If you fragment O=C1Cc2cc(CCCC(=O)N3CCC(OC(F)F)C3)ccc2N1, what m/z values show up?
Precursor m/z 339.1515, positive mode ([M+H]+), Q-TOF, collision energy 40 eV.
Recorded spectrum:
70.066[48] C4H8N+, 146.061[100] C6H9FNO2+, 156.082[49] C8H11FNO+, 160.076[43] C10H10NO+, 174.092[27] C8H13FNO2+, 184.077[31] C9H11FNO2+, 202.087[52], 206.099[55] C9H14F2NO2+
CCS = 179.3
